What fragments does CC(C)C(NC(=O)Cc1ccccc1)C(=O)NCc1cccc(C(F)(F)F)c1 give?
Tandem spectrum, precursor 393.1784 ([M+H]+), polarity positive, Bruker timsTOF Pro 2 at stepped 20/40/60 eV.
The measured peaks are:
72.0821 → 22 = C4H10N+
91.0551 → 17
159.0423 → 7 = C8H6F3+
176.0700 → 4 = C10H10NO2+
190.1235 → 100
218.1180 → 41 = C13H16NO2+
275.1387 → 2 = C13H18F3N2O+
CCS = 265.2
